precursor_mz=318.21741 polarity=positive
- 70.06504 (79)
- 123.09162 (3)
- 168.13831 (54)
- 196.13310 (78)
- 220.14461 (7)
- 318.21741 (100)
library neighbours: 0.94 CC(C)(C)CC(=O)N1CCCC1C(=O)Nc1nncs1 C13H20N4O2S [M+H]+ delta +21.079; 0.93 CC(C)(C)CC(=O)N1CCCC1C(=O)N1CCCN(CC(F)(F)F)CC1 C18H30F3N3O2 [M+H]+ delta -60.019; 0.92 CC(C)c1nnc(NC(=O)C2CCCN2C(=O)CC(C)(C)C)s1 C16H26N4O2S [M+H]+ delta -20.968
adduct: [M+H]+
formula: C18H27N3O2
fragments: 196.13310 C11H18NO2+, 168.13831 C10H18NO+, 70.06504 C4H8N+
rdbe: 7
smiles: CCc1cccnc1NC(=O)C1CCCN1C(=O)CC(C)(C)C
instrument: Orbitrap ID-X
collision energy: NCE 20%
